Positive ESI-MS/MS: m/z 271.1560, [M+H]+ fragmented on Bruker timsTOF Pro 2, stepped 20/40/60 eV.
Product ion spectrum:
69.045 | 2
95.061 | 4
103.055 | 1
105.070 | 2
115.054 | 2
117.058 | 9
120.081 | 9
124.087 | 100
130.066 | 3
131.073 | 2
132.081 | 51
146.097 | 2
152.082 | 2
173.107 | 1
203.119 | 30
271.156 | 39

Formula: C15H18N4O
Which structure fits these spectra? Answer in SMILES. O=C(CNCCn1cccn1)N1CCc2ccccc21
